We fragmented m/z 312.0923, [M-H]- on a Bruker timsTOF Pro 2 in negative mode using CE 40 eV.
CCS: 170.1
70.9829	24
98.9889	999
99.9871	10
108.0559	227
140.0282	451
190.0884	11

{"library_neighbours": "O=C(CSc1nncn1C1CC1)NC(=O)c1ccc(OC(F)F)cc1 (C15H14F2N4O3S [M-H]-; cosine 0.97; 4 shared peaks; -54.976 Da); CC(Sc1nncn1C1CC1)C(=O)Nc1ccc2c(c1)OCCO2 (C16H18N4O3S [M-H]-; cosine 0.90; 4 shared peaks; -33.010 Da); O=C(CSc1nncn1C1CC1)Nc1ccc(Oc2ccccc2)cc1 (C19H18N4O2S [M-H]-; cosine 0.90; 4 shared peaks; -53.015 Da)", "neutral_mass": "313.0997", "candidate_formulas": "C15H15N5OS (-0.5 ppm), C7H17ClFN9S (-1.4 ppm), C9H17ClF5N3O (+4.9 ppm), C10H10F3N9 (-4.9 ppm); 44 CHNOPSFCl formulas within 10 ppm", "formula": "C15H15N5OS", "fragments": "140.0282 C5H6N3S-; 108.0559 C5H6N3-", "smiles": "N#Cc1ccccc1NC(=O)CCSc1nncn1C1CC1"}
